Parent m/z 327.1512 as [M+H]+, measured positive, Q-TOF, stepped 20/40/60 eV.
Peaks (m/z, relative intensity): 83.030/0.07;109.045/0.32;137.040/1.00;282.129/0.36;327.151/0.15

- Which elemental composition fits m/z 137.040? C8H6FO+
- Formula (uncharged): C19H19FN2O2
- Canonical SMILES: C1CC(C(N)=O)(c2ccccc2)CN1C(=O)c1cc(C)ccc1F
